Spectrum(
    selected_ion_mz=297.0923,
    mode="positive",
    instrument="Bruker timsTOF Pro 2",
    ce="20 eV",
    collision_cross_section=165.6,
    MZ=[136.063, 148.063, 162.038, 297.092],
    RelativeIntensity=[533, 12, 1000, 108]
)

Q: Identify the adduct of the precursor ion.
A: [M+H]+
Q: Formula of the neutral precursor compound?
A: C14H12N6S
Q: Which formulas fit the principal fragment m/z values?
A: 162.038 C9H8NS+; 136.063 C5H6N5+
Q: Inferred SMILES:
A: c1nc2ncnc(NCCc3nc4ccccc4s3)c2[nH]1
